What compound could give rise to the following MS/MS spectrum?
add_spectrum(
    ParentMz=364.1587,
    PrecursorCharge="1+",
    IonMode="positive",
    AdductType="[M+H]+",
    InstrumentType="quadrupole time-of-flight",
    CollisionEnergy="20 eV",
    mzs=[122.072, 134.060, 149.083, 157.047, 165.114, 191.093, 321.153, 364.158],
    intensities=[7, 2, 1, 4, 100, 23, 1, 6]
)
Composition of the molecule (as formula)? C17H19F2N5O2
Structure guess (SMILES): c1cccc(OC(F)F)c1CNC(=O)N1CCN(c2ncccn2)CC1
